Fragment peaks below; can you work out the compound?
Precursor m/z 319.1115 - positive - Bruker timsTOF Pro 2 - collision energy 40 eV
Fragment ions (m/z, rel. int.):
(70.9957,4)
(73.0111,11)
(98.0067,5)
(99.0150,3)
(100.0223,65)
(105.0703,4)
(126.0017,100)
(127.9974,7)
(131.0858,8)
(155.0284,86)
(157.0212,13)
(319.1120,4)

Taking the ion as [M+H]+, the neutral mass is 319.1115 - 1.0073 = 318.1042 Da.
63 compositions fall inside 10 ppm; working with C16H18N2O3S (+1.3 ppm; RDBE 9).
The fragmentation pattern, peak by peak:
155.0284 C6H7N2OS+, loss of C10H12O2
131.0858 C10H11+, loss of C6H8N2O3S
126.0017 C5H4NOS+, loss of C11H15NO2
105.0703 C8H9+, loss of C8H10N2O3S
100.0223 C4H6NS+, loss of C12H13NO3
99.0150 C4H5NS+, loss of C12H14NO3
98.0067 C4H4NS+, loss of C12H15NO3
Substructure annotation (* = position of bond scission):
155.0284 *CNC(=O)c1scnc1C
131.0858 *CC(*)Cc1ccc(C)cc1
126.0017 *C(=O)c1scnc1C
105.0703 *Cc1ccc(C)cc1
Structure: Cc1ccc(CC(CNC(=O)c2scnc2C)C(=O)O)cc1 (C16H18N2O3S).
